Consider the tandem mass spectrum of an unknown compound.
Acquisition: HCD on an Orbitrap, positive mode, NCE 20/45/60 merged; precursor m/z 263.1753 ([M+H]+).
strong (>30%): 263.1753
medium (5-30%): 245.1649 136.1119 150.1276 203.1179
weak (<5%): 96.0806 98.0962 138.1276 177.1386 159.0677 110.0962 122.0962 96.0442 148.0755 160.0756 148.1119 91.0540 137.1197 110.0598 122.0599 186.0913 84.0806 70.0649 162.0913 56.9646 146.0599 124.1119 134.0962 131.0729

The [M+H]+ assignment implies a neutral mass of 263.1753 - 1.0073 = 262.1680 Da.
Got 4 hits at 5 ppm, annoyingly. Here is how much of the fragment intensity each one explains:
C15H22N2O2 -0.4 ppm, 97%
C10H23ClN6 +2.9 ppm, 34%
C8H22N8S -3.0 ppm, 18%
C12H23FN2O3 -4.8 ppm, 22%
Result: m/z 245.1649 explained (C15H21N2O+, C15H22N2O2); not explained (C10H23ClN6).
The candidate C15H22N2O2 wins on explained fragment intensity; error -0.4 ppm, RDBE 6.
Product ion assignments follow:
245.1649 C15H21N2O+, loss of water (H2O)
203.1179 C12H15N2O+, loss of C3H8O
177.1386 C11H17N2+, loss of C4H6O2
150.1276 C10H16N+, loss of C5H7NO2
138.1276 C9H16N+, loss of C6H7NO2
136.1119 C9H14N+, loss of C6H9NO2
98.0962 C6H12N+, loss of C9H11NO2
96.0806 C6H10N+, loss of C9H13NO2
Portions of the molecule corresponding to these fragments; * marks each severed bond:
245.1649 *[N+]12CCCC3CN4C(=O)C=CCC4C(CCC1)C32
Which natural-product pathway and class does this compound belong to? Alkaloids / Lysine alkaloids
Compound: Oxysophocarpine. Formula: C15H22N2O2. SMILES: O=C1C=CCC2C3CCC[N+]4([O-])CCCC(CN12)C34.
